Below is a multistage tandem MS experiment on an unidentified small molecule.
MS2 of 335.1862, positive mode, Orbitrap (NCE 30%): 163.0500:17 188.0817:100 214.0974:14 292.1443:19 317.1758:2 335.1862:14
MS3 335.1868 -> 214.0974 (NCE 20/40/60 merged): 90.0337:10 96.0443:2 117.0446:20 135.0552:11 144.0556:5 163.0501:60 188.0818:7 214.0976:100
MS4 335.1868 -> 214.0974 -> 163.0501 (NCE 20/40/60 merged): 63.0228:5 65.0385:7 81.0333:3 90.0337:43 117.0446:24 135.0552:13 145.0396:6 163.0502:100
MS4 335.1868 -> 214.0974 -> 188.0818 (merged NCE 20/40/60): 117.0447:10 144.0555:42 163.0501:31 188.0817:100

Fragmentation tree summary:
C20H23N4O+ -(C8H11N)-> C12H12N3O+ -(C2H2)-> C10H10N3O+
Question: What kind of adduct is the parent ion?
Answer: [M+H]+
Question: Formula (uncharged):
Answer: C20H22N4O
Question: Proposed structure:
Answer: n12ccccc1nc(C(=O)N1CCN(c3cc(C)ccc3C)CC1)c2
Question: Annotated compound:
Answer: 1-(2,5-DIMETHYLPHENYL)-4-{IMIDAZO[1,2-A]PYRIDINE-2-CARBONYL}PIPERAZINE
